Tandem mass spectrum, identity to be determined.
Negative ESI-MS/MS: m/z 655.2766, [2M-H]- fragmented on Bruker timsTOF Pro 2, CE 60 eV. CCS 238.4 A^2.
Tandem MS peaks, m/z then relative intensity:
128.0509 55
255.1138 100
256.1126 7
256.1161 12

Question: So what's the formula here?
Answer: C18H20N2O4
Question: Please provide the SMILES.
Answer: O=C(O)CCN(CC1CCCO1)C(=O)c1cncc2ccccc12
